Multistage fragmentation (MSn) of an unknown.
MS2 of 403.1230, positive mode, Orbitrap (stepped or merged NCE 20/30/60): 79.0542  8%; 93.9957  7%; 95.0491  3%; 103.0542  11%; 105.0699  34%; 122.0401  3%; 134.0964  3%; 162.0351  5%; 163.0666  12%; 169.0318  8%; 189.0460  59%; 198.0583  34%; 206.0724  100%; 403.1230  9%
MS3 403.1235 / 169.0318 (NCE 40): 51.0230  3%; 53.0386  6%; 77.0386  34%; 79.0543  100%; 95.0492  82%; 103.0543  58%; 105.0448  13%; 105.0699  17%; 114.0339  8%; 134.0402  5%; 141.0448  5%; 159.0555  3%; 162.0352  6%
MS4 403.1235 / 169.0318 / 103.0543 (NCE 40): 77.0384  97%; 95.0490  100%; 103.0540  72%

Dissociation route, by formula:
C19H20FN4O3S+, minus C11H11FN4O gives C8H9O2S+, minus H2O2S gives C8H7+
Ion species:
[M+H]+
Which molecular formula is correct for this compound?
C19H19FN4O3S
What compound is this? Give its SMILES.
CNS(=O)(=O)c1cccc(C(C)NC(=O)c2cn[nH]c2-c2ccccc2F)c1
